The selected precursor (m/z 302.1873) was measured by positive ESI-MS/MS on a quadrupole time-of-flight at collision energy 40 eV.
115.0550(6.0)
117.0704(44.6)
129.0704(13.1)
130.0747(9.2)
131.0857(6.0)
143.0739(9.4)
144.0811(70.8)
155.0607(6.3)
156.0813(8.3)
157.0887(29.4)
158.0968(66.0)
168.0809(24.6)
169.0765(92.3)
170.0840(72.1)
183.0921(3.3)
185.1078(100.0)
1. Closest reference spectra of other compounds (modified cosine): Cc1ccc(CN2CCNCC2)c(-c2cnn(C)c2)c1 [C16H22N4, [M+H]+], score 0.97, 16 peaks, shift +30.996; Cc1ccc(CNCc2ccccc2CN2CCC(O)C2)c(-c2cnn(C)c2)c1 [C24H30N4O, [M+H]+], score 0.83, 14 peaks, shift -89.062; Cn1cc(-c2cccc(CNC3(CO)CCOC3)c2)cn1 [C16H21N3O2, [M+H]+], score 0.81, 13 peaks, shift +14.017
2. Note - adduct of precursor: [M+H]+
3. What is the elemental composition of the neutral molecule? C17H23N3O2
4. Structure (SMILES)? N(Cc1ccc(C)cc1-c1cnn(C)c1)CC1(O)CCOC1
